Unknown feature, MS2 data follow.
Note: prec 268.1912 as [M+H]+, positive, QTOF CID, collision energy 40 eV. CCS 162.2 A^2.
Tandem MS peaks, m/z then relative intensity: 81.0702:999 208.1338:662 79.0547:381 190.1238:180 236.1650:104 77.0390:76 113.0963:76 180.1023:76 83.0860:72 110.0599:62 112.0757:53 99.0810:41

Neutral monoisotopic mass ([M+H]+): 268.1912 - 1.0073 = 267.1839 Da
Candidates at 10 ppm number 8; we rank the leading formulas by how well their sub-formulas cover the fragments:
C15H25NO3 +1.8 ppm, 94%
C13H22FN5 -7.5 ppm, 57%
C8H25N7OS -0.8 ppm, 44%
C9H26N5O2P +5.7 ppm, 44%
m/z 208.1338 cannot arise from C13H22FN5, but from C15H25NO3 it is readily C12H18NO2+.
Best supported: C15H25NO3, mass error +1.8 ppm, RDBE 4.
Diagnostic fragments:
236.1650 C14H22NO2+, loss of methanol (CH4O)
208.1338 C12H18NO2+, loss of C3H8O
190.1238 C12H16NO+, loss of C3H10O2
81.0702 C6H9+, loss of C9H17NO3
79.0547 C6H7+, loss of C9H19NO3
Substructures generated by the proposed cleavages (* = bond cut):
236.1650 *CCC1(C(=O)N2CCC(O)(C3CC3)C2)CCC1
208.1338 *C1(C(=O)N2CCC(O)(C3CC3)C2)CCC1
190.1238 *C1(C(=O)N2CCC(*)(C3CC3)C2)CCC1
81.0702 *CCC1(*)CCC1
Match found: C15H25NO3 / COCCC1(C(=O)N2CCC(O)(C3CC3)C2)CCC1
Caveat: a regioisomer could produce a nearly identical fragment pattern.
